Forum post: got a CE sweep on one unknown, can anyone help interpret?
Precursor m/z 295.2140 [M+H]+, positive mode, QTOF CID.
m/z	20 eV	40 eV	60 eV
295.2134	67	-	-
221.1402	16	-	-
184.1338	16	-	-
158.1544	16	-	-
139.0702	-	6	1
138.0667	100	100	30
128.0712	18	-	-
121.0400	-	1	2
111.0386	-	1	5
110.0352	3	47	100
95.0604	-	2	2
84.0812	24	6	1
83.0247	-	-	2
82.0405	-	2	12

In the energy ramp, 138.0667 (C6H8N3O+) starts as the base peak and 110.0352 (C4H4N3O+) ends as it.
- Peak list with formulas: 221.1402 C11H17N4O+, 184.1338 C10H18NO2+, 158.1544 C9H20NO+, 138.0667 C6H8N3O+, 128.0712 C6H10NO2+, 110.0352 C4H4N3O+, 84.0812 C5H10N+, 82.0405 C3H4N3+
- Formula: C15H26N4O2
- Candidate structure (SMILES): c1nn(CC)cc1NC(=O)N1CCC(OCC(C)C)CC1
